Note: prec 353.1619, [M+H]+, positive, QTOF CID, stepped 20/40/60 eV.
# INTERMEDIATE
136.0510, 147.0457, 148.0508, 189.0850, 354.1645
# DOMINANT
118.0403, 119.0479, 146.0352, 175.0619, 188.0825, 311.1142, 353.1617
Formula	C19H20N4O3
Smiles	CC(C)n1ncc2cc(C(=O)NCC(C(=O)O)c3ccccc3)cnc21
